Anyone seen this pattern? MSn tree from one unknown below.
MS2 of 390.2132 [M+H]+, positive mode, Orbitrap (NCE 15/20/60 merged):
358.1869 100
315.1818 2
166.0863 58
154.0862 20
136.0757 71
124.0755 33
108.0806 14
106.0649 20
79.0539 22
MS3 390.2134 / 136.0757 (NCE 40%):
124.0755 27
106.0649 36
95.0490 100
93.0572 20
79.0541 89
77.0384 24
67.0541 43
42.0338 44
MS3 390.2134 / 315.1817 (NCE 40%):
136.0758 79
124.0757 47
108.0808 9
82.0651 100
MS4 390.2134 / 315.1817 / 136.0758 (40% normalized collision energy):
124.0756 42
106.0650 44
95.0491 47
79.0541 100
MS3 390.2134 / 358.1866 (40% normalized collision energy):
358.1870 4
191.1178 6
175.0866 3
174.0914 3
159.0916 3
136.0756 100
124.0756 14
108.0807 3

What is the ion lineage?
C19H28N5O4+, minus C11H18N4O3 gives C8H10NO+
C19H28N5O4+, minus CH4O gives C18H24N5O3+
Formula	C19H27N5O4
Smiles	COCc1cnc(OC)c(CNC2CCN(c3cc(=O)n(C)c(=O)n3C)C2)c1
